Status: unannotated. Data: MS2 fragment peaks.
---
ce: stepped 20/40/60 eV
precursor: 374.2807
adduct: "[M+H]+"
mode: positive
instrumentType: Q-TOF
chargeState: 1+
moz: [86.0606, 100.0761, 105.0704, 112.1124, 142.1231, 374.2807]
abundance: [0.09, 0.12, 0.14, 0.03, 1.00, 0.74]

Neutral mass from [M+H]+: 374.2807 - 1.0073 = 373.2734 Da.
Got 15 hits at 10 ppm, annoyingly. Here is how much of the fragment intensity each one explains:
C22H35N3O2 +1.3 ppm, 100%
C19H36FN3O3 -1.7 ppm, 90%
C20H40NO3P -3.1 ppm, 90%
C15H32FN9O +5.5 ppm, 100%
Coverage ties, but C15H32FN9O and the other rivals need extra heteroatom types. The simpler C22H35N3O2 is right (+1.3 ppm; RDBE 7).
MS2 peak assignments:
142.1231 C8H16NO+, loss of C14H20N2O
105.0704 C8H9+, loss of C14H27N3O2
100.0761 C5H10NO+, loss of C17H26N2O; methylene-morpholinium
86.0606 C4H8NO+, loss of C18H28N2O
Fragment-to-structure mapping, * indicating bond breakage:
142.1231 *C1COCCN1CCCC
105.0704 *Cc1cccc(C)c1
100.0761 *CN1CCOCC1*
86.0606 *C1COCCN1*
The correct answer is 4-butyl-N-{1-[(3-methylphenyl)methyl]piperidin-4-yl}morpholine-3-carboxamide, C22H35N3O2, SMILES CCCCN1CCOCC1C(=O)NC1CCN(Cc2cccc(C)c2)CC1.
